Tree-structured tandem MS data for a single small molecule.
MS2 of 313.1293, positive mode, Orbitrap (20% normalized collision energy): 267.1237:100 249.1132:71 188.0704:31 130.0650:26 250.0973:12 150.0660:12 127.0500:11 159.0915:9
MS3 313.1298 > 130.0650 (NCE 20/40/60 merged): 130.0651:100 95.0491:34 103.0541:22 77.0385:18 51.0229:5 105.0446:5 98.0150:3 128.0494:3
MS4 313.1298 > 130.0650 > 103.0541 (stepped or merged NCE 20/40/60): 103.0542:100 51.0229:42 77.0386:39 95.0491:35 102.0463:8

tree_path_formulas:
C16H17N4O3+ -(C7H9N3O3)-> C9H8N+ -(CHN)-> C8H7+
Ionization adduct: [M+H]+. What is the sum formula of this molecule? C16H16N4O3. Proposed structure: O=C(NC(Cc1c[nH]c2ccccc12)C(=O)O)c1cc(C)[nH]n1.
